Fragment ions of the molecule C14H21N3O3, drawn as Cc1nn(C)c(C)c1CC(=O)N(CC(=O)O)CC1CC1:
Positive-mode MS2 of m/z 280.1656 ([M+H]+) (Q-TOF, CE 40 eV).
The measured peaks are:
82.0659 (5%) [C5H8N+], 123.0922 (100%) [C7H11N2+], 151.0875 (8%) [C8H11N2O+], 169.0979 (22%)
Collision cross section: 167.9
